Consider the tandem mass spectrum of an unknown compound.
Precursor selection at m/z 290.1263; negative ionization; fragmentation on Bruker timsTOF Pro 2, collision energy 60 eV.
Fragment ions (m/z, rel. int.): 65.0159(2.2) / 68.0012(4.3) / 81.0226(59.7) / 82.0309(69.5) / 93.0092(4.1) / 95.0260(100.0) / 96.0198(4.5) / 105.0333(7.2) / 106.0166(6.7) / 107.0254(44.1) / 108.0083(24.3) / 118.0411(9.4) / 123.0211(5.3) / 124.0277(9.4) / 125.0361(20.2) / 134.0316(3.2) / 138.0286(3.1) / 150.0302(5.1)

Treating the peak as [M-H]- leaves a neutral of 290.1263 + 1.0073 = 291.1336 Da.
For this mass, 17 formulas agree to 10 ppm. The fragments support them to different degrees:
C13H17N5O3 +1.5 ppm, 99%
C10H18FN5O4 -2.4 ppm, 96%
C11H16F3N5O +9.9 ppm, 99%
Parsimony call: C13H17N5O3 (+1.5 ppm, RDBE 8) beats C11H16F3N5O, which covers the fragments equally but needs more heteroatom kinds.
Explaining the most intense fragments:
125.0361 C5H5N2O2-, loss of C8H11N3O
108.0083 C5H2NO2-, loss of C8H14N4O
107.0254 C5H3N2O-, loss of C8H13N3O2
95.0260 C4H3N2O-, loss of C9H13N3O2
82.0309 C4H4NO-, loss of C9H12N4O2
Portions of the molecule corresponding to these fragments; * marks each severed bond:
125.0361 *C(=O)c1ccc(=O)n(*)n1
107.0254 *Cn1nc(*)ccc1=O
Structure: c1(C(N)=O)ccc(=O)n(Cc2nc(CCC(C)C)no2)n1 (C13H17N5O3).
